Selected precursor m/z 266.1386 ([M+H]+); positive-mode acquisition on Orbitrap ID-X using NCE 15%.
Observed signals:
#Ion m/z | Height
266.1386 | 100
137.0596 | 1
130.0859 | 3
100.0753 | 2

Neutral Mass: 265.1314
Candidate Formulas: C14H19NO4 (-0.3 ppm), C9H20ClN5O2 (+2.9 ppm), C11H20FNO5 (-4.6 ppm); 8 CHNOPSFCl formulas within 5 ppm
Formula: C14H19NO4
Smiles: COc1ccc2c(c1)CC(CN1CC(O)C(O)C1)O2
